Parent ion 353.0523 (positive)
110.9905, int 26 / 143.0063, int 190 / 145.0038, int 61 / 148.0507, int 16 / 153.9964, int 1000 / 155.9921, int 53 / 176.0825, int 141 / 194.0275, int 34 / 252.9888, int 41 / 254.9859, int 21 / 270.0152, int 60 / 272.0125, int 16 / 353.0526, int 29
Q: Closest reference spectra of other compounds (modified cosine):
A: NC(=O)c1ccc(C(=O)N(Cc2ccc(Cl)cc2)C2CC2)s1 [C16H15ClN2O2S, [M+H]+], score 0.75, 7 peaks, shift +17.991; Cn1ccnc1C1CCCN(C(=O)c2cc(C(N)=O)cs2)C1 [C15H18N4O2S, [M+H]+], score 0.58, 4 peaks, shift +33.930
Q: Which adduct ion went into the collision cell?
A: [M+H]+
Q: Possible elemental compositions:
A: C13H17FO6S2 (-0.1 ppm), C16H14ClFN2O2S (+0.5 ppm), C9H16F3N2O5PS (-5.5 ppm), C9H10F6N4O2S (+6.1 ppm), C7H13ClF3N6O3P (+6.5 ppm); 147 CHNOPSFCl formulas within 10 ppm
Q: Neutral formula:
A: C16H14ClFN2O2S
Q: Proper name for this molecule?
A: N2-[(2-chloro-6-fluorophenyl)methyl]-N2-cyclopropylthiophene-2,5-dicarboxamide
Q: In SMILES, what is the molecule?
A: NC(=O)c1ccc(C(=O)N(Cc2c(F)cccc2Cl)C2CC2)s1
Q: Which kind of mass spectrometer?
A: Bruker timsTOF Pro 2
Q: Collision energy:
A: 20 eV
Q: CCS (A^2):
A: 174.3
